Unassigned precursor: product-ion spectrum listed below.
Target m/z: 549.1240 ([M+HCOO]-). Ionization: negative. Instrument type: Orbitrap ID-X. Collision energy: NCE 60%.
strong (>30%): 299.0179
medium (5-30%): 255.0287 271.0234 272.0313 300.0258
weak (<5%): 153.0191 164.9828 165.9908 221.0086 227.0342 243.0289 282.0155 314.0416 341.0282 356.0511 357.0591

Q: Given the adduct [M+HCOO]-, what is the neutral mass? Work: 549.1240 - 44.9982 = 504.1258 Da.
With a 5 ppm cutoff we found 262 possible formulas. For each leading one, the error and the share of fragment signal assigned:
C23H19F3N4O6 +0.3 ppm, 99%
C29H17F5N2O -0.6 ppm, 97%
C21H21F5N4O3S +0.7 ppm, 98%
C24H24O12 -1.9 ppm, 98%
Fragment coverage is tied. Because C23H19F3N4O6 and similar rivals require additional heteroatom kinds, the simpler C24H24O12 is chosen (-1.9 ppm; RDBE 13).
Assigned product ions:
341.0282 C17H9O8-, loss of C8H16O6
314.0416 C16H10O7-, loss of C9H15O7
300.0258 C15H8O7-, loss of C10H17O7
299.0179 C15H7O7-, loss of C10H18O7
272.0313 C14H8O6-, loss of C11H17O8
271.0234 C14H7O6-, loss of C11H18O8
Observed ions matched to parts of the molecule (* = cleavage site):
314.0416 *Oc1c(-c2ccc(O)cc2)oc2c(O*)c(OC)cc(O)c2c1=O
We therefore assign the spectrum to COc1cc(O)c2c(=O)c(OC3OC(C)C(O)C(O)C3O)c(-c3ccc(O)cc3)oc2c1OC(C)=O, a compound of formula C24H24O12.
What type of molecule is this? Flavonoids / Flavonoid glycosides
